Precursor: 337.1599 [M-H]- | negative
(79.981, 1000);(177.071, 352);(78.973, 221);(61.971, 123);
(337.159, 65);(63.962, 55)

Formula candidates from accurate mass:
C12H21F3N6O2 (-1.9 ppm), C17H26N2O3S (+2.3 ppm), C9H23ClN10O2 (-6.6 ppm), C10H23FN8O2S (+6.8 ppm); 44 CHNOPSFCl formulas within 10 ppm
Determine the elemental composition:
C17H26N2O3S
Molecular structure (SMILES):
Cc1ccc(CCC(=O)N2CCC(CS(N)(=O)=O)CC2)c(C)c1
Instrument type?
Bruker timsTOF Pro 2
Collision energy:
40 eV
CCS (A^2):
185.7
